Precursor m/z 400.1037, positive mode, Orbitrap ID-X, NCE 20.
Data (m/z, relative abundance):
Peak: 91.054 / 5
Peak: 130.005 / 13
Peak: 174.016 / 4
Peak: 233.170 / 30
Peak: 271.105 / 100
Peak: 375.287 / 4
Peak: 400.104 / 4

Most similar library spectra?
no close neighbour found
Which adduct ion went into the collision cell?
[M+H]+
Candidate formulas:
C18H17ClF3N3O2 (+0.7 ppm), C13H17N7O6S (+0.8 ppm), C11H19F2N7O3S2 (+1.3 ppm), C15H21Cl2F6N (+2.3 ppm), C17H20F2N3O2PS (-4.4 ppm); 85 CHNOPSFCl formulas within 5 ppm
Elemental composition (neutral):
C18H17ClF3N3O2
MS2 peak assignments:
271.105 C13H14F3N2O+; 174.016 C7H3F3NO+
What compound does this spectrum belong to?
5-(4-{[(3-chloropyridin-4-yl)oxy]methyl}piperidine-1-carbonyl)-2-(trifluoromethyl)pyridine
What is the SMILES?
O=C(c1ccc(C(F)(F)F)nc1)N1CCC(COc2ccncc2Cl)CC1
